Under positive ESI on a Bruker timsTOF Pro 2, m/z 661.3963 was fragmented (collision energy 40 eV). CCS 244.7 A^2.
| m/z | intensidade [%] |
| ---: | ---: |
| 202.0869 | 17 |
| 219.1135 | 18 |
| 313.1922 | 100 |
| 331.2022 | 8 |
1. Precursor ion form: [2M+H]+
2. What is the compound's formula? C19H26N2O3
3. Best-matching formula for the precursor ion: C38H53N4O6+
4. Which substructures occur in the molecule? amide; lactam; alcohol; benzene ring
5. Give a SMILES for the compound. C1CCC(O)(CNC(=O)c2cccc(CN3CCCC3=O)c2)CC1
